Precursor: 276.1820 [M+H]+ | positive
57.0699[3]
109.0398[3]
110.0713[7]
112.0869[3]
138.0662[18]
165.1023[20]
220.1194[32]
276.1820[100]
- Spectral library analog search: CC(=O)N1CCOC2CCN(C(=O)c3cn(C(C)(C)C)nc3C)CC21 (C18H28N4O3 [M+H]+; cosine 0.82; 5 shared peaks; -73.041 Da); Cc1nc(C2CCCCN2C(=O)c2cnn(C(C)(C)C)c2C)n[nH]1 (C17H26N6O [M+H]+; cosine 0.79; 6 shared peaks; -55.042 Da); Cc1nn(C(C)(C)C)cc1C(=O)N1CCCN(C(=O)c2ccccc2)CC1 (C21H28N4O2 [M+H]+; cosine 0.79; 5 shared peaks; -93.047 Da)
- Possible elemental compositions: C14H21N5O (+0.4 ppm), C14H29NS2 (+2.1 ppm), C11H22FN5O2 (-3.7 ppm)
- Molecular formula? C14H21N5O
- Label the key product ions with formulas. 220.1194 C10H14N5O+, 165.1023 C9H13N2O+, 138.0662 C6H8N3O+
- Which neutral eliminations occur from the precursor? C4H8 (butene) to 220.1194
- Which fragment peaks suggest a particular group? 57.0699 = butyl cation
- Detected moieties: amide, pyrazole
- Tentative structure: Cc1c(C(=O)N(C)c2cnn(C)c2)cnn1CC(C)C
- Which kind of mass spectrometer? Orbitrap ID-X
- Which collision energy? NCE 20
